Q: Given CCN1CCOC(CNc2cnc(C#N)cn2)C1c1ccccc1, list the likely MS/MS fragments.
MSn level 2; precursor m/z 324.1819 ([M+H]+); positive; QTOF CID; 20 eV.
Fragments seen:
**dominant, >30%** 192.139 [C12H18NO+], 204.139 [C13H18NO+], 235.099 [C14H11N4+], 324.182 [C18H22N5O+]
**intermediate, 5-30%** 72.082 [C4H10N+], 133.052 [C6H5N4+], 279.126 [C16H15N4O+]
